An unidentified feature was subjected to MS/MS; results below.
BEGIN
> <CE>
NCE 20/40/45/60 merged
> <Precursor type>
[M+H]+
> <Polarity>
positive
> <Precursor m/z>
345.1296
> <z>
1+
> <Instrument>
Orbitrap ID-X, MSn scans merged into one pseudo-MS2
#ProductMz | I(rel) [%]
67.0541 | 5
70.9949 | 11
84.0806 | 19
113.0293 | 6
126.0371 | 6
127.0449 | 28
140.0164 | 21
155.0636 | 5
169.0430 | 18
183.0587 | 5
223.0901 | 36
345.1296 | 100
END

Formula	C15H24N2O3S2
Smiles	Cc1nc(C)c(C(=O)N2CCC(S(=O)(=O)CC(C)C)CC2)s1
